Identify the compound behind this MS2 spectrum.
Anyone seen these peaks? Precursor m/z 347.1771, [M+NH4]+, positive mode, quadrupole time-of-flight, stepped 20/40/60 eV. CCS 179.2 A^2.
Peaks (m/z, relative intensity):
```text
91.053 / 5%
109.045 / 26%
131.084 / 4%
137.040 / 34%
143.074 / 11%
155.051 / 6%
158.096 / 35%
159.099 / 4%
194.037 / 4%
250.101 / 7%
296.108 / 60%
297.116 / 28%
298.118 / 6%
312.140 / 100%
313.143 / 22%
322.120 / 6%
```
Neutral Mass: 329.1427
Precursor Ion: C19H24FN2O3+
Fragments: 312.140 C19H19FNO2+; 297.116 C18H16FNO2+; 296.108 C18H15FNO2+; 158.096 C11H12N+; 137.040 C8H6FO+
Diagnostic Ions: 109.045 = fluorobenzyl, 91.053 = benzyl/tropylium
Formula: C19H20FNO3
Rdbe: 10
Groups: alcohol; nitrile; benzene ring; aryl fluoride
Smiles: c1(CO)cc(F)cc(CO)c1OCc1ccccc1C(C)(C)C#N
